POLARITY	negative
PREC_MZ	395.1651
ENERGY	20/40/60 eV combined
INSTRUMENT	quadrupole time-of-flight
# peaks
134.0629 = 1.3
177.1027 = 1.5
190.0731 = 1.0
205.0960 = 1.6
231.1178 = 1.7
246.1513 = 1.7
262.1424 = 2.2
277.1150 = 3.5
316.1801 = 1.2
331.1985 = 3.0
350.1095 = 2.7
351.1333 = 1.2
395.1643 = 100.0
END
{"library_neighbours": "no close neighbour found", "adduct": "[M-H]-", "neutral_mass": "396.1719", "candidate_formulas": "C19H28N2O5S (+1.2 ppm), C22H25ClN4O (+1.7 ppm), C12H26ClFN10S (-2.9 ppm), C21H30FO2PS (+9.0 ppm); 111 CHNOPSFCl formulas within 10 ppm", "formula": "C19H28N2O5S", "smiles": "CN(C)C(=O)CS(=O)(=O)c1ccc(C(=O)N2CCC(O)(CCC)CC2)cc1"}
